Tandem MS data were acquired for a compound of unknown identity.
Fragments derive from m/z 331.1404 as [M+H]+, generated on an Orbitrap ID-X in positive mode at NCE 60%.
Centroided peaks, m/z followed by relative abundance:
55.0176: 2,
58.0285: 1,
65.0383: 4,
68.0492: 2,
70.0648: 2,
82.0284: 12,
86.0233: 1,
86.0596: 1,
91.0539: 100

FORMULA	C16H18N4O4
SMILES	O=C(O)Cn1cc(C(=O)N2CCC(OCc3ccccc3)C2)nn1
